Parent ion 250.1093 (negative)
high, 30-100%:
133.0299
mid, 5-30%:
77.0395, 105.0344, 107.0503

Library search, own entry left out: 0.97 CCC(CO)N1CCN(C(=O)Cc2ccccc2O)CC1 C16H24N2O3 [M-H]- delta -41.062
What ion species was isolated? [M-H]-
Q: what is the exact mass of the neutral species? 251.1158
What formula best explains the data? C13H17NO4
Which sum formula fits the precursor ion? C13H16NO4-
Main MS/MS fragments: 133.0299 C8H5O2-; 107.0503 C7H7O-; 105.0344 C7H5O-; 77.0395 C6H5-
Elucidated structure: COC1CN(C(=O)Cc2ccccc2O)CC1O
Instrument: Bruker timsTOF Pro 2
CE: 40 eV
Collision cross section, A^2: 155.2
